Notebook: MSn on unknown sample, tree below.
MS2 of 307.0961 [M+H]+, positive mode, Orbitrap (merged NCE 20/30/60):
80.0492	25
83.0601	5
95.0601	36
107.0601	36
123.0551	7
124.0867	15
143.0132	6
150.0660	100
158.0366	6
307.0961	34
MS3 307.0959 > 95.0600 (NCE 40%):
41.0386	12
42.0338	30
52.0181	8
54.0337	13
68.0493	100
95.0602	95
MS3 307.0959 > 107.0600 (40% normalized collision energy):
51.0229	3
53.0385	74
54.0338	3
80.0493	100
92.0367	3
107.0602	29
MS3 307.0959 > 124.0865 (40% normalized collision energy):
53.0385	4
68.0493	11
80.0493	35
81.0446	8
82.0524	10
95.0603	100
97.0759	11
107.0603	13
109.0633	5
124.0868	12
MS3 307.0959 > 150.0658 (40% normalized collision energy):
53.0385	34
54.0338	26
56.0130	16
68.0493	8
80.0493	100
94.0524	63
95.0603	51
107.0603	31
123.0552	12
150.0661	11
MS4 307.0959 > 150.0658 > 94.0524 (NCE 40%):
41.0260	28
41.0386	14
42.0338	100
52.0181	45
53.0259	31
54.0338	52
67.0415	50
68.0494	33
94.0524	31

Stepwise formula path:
C14H16ClN4O2+ -(C9H9ClN2O2)-> C5H7N2+
C14H16ClN4O2+ -(C8H9ClN2O2)-> C6H7N2+
C14H16ClN4O2+ -(C8H6ClNO2)-> C6H10N3+
C14H16ClN4O2+ -(C7H8ClNO)-> C7H8N3O+ -(C2H2NO)-> C5H6N2+
Assigned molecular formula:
C14H15ClN4O2
2D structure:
O(C)c1ccc(Cl)cc1NC(=O)N1CCc2nc[nH]c2C1
Name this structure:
N-(5-CHLORO-2-METHOXYPHENYL)-1H,4H,5H,6H,7H-IMIDAZO[4,5-C]PYRIDINE-5-CARBOXAMIDE
